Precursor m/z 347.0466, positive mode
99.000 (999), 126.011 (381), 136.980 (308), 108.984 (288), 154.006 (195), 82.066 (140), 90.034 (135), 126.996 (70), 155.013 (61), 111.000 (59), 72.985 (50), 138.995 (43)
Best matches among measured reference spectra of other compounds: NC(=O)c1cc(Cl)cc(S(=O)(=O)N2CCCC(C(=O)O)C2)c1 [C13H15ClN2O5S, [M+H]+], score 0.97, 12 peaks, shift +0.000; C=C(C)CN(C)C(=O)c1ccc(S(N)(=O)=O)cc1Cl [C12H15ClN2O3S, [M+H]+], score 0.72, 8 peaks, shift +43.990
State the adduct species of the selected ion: [M+H]+
Top-ranked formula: C13H15ClN2O5S
Ring/double-bond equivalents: 7
Elucidated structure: NC(=O)c1cc(Cl)cc(S(=O)(=O)N2CCC(C(=O)O)CC2)c1
MS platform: Bruker timsTOF Pro 2
Energy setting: 60 eV
Collision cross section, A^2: 173.2
